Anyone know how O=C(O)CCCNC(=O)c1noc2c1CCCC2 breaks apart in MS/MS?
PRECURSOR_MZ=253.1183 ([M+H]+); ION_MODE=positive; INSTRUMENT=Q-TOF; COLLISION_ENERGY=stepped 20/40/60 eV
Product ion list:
235.1089; 0.38
168.0666; 0.03
150.0558; 1.00
112.0396; 0.36
93.0576; 0.02
86.0599; 0.03
84.0444; 0.02
82.0294; 0.02
80.0132; 0.03
79.0540; 0.03
77.0385; 0.07
Ion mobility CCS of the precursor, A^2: 156.2
